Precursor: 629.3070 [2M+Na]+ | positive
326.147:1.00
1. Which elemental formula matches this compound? C16H21N3O3
2. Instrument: Bruker timsTOF Pro 2
3. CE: 40 eV
4. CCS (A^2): 242.7
